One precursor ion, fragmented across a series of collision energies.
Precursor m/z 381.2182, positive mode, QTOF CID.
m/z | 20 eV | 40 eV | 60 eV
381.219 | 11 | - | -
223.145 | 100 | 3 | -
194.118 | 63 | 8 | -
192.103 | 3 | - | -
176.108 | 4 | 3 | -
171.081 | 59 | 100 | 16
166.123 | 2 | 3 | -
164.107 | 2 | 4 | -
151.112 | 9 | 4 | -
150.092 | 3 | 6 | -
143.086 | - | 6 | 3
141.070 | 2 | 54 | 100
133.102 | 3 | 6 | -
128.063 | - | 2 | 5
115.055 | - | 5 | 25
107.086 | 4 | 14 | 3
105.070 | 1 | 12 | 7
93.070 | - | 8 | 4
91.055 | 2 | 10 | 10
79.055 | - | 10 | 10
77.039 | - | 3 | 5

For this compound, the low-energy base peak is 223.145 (C12H19N2O2+) and the high-energy base peak is 141.070 (C11H9+).
- Which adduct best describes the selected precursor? [M+H]+
- Formula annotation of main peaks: 223.145 C12H19N2O2+, 194.118 C11H16NO2+, 171.081 C12H11O+, 141.070 C11H9+, 115.055 C9H7+, 107.086 C8H11+, 105.070 C8H9+, 91.055 C7H7+
- Best-fit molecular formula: C23H28N2O3
- Enter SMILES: COc1ccc2ccccc2c1CNC(=O)N1CC2(CCOCC2)C1C1CC1
